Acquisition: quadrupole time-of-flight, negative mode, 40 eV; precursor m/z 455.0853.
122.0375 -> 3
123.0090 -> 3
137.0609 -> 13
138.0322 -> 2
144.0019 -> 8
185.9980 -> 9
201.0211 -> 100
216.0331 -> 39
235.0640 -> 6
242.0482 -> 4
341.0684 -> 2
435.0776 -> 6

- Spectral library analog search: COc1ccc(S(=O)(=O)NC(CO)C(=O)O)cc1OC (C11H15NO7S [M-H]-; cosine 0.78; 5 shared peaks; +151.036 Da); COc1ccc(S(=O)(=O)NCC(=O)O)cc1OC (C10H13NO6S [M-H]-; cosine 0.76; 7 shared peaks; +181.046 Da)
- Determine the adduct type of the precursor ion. [M-H]-
- Mass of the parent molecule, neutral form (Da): 456.0922
- Candidate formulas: C20H22ClFN2O5S (+0.8 ppm), C11H26FN4O8PS2 (+2.6 ppm), C12H27Cl2FN6O3S2 (-4.7 ppm), C18H25Cl2F2N2O3P (-4.9 ppm); 378 CHNOPSFCl formulas within 10 ppm
- Molecular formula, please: C20H22ClFN2O5S
- Which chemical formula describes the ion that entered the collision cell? C20H21ClFN2O5S-
- What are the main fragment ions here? 216.0331 C8H10NO4S-; 144.0019 C6H4ClFN-; 137.0609 C8H9O2-
- In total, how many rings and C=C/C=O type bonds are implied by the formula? 10
- Functional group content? amide; methoxy; sulfonamide; benzene ring; piperidine; aryl fluoride; aryl chloride
- Annotation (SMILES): COc1ccc(S(=O)(=O)N2CCC(C(=O)Nc3cc(Cl)ccc3F)CC2)cc1OC
